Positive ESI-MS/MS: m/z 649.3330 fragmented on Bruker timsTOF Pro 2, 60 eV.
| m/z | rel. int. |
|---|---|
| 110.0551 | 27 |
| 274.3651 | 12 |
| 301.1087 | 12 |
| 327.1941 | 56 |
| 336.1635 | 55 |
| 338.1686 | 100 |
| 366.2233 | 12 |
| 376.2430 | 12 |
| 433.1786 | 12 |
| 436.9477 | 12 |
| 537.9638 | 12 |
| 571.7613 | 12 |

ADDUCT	[2M+Na]+
FORMULA	C16H27NO3S
SMILES	Cc1noc(C)c1CS(=O)(=O)CCC1CC(C)CC(C)C1
NAME	4-{[2-(3,5-dimethylcyclohexyl)ethanesulfonyl]methyl}-3,5-dimethyl-1,2-oxazole
